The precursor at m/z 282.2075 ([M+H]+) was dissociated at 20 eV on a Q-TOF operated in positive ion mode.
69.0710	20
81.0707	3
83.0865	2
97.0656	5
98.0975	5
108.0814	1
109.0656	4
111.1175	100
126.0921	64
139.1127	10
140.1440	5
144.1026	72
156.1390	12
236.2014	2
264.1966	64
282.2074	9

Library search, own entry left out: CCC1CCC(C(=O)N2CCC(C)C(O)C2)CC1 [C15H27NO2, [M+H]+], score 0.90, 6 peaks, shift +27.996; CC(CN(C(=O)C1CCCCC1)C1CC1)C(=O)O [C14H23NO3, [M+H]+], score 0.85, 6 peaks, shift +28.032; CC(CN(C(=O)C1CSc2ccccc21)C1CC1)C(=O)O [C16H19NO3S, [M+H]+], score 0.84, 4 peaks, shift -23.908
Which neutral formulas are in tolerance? C9H27N7OS (+1.6 ppm), C16H27NO3 (+4.0 ppm), C14H24FN5 (-4.8 ppm), C11H28ClN5O (+7.1 ppm), C11H25F2N5O (-8.9 ppm); 9 CHNOPSFCl formulas within 10 ppm
Formula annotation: C16H27NO3
Exercise: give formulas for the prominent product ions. 264.1966 C16H26NO2+, 144.1026 C7H14NO2+, 126.0921 C7H12NO+, 111.1175 C8H15+, 69.0710 C5H9+
Identify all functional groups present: carboxylic acid, amide, long alkyl chain
Compound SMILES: O=C(O)C(CNC(=O)C1CCCCCCC1)CC1CC1
What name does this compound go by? 3-(cyclooctylformamido)-2-(cyclopropylmethyl)propanoic acid
